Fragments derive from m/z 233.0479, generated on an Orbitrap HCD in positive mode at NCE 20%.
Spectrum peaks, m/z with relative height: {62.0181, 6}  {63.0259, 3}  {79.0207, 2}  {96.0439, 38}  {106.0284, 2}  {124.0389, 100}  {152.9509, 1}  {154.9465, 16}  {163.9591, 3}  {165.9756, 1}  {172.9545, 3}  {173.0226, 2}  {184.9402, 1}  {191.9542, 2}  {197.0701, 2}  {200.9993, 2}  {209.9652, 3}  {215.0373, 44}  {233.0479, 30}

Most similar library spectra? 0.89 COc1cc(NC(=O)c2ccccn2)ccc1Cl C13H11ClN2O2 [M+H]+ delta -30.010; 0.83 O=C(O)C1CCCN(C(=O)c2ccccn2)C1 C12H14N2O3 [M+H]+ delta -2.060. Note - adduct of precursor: [M+H]+. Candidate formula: C12H9ClN2O. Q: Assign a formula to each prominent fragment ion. 215.0373 C12H8ClN2+. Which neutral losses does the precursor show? H2O (water) to 215.0373. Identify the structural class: Benzene and substituted derivatives / Anilides. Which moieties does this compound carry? amide, benzene ring, pyridine, aryl chloride. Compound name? 2-picolinic-acid 3-chloroaniline. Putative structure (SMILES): O=C(Nc1cccc(Cl)c1)c1ccccn1.
